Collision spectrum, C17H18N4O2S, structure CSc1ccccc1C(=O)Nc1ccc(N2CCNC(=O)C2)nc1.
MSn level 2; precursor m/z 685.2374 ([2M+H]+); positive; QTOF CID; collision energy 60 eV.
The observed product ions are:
151.0215 66 C8H7OS+
194.0646 3
211.1435 5
211.1480 3
260.0855 7 C13H14N3OS+
272.0824 3
272.0863 3 C14H14N3OS+
286.1023 50 C15H16N3OS+
315.1272 100 C16H19N4OS+
